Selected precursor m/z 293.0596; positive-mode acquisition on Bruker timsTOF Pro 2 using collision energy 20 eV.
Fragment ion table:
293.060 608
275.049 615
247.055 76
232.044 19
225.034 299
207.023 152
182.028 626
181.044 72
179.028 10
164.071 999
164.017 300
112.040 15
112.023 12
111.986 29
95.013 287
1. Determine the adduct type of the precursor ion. [M+H]+
2. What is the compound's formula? C13H12N2O4S
3. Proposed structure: O=C(O)c1csc(C2CCCN2C(=O)c2ccco2)n1
